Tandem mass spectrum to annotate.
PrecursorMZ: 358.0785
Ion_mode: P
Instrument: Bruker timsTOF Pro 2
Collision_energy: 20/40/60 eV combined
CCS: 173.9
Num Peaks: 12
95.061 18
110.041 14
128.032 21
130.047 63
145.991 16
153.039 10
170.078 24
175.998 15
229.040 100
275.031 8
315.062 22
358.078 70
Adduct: [M+H]+. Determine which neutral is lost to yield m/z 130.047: C7H8N4O3S. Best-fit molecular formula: C13H13F2N5O3S. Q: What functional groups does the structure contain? amide; benzene ring; aryl fluoride. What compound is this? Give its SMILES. O=C(CS(=O)(=O)Cc1nnnn1C1CC1)Nc1ccc(F)cc1F.
